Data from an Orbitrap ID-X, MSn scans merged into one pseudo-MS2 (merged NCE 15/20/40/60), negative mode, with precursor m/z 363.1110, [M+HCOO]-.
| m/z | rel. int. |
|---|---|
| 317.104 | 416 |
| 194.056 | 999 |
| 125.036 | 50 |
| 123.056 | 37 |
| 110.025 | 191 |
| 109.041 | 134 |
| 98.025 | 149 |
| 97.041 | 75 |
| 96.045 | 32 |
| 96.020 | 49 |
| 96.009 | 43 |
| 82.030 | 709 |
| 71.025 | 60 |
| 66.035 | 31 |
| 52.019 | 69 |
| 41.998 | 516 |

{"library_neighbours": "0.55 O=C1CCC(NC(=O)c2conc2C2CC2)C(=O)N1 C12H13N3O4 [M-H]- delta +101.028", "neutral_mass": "318.1128", "candidate_formulas": "C15H15FN4O3 (-0.1 ppm), C12H19ClF4N2O (+1.9 ppm), C8H21ClFN6O2P (-2.6 ppm), C10H19ClN8S (-4.4 ppm); 30 CHNOPSFCl formulas within 5 ppm", "formula": "C15H15FN4O3", "rdbe": "10", "smiles": "Cc1noc(CNC(=O)C2CC(=O)N(c3ccc(F)cc3)C2)n1"}
